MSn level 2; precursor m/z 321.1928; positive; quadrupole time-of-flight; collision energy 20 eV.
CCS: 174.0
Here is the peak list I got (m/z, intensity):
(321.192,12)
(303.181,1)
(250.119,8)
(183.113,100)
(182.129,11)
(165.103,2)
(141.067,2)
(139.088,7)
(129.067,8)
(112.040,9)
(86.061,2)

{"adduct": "[M+H]+", "formula": "C16H24N4O3", "fragments": "250.119 C12H16N3O3+, 183.113 C9H15N2O2+, 182.129 C9H16N3O+, 129.067 C5H9N2O2+, 112.040 C5H6NO2+", "groups": "amide; morpholine; pyrazole", "name": "N-(cyclopropylmethyl)-3-[3-(3,5-dimethyl-1H-pyrazol-4-yl)morpholin-4-yl]-3-oxopropanamide", "smiles": "Cc1n[nH]c(C)c1C1COCCN1C(=O)CC(=O)NCC1CC1"}
